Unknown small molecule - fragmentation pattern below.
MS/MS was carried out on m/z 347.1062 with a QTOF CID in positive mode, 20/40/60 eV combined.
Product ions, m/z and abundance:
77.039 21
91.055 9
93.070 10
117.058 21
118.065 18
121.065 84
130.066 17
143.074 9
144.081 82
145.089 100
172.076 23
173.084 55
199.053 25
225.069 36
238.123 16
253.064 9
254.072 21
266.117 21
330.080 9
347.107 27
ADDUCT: [M+H]+
FORMULA: C17H18N2O4S
SMILES: C(C)(Oc1ccccc1)C(=O)N1CCc2ccc(S(N)(=O)=O)cc21
